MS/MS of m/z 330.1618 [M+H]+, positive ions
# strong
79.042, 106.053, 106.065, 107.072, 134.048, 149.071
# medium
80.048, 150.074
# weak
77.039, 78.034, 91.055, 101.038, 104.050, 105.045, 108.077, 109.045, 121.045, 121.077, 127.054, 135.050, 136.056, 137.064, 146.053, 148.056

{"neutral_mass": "329.1540", "formula": "C18H20FN3O2", "precursor_ion": "C18H21FN3O2+", "name": "2-(3-fluorophenyl)-N-[1-(pyridin-3-yl)ethyl]morpholine-4-carboxamide", "smiles": "CC(NC(=O)N1CCOC(c2cccc(F)c2)C1)c1cccnc1", "instrument": "Bruker timsTOF Pro 2", "collision_energy": "60 eV", "ccs": "173.3"}
